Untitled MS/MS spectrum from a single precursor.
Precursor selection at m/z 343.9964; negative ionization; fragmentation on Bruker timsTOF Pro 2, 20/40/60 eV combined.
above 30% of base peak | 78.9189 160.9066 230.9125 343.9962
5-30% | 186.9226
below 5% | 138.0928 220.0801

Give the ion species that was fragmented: [M-H]-. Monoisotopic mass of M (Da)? 345.0034. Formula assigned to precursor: C13H15BrNO3S-. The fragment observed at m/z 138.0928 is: C8H12NO-. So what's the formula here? C13H16BrNO3S. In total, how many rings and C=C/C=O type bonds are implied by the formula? 6. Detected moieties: carboxylic acid; amide; thiophene; aryl bromide. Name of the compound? (2S)-3-(3-bromothiophen-2-yl)-2-[(1-ethylcyclopropyl)formamido]propanoic acid. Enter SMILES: CCC1(C(=O)NC(Cc2sccc2Br)C(=O)O)CC1.
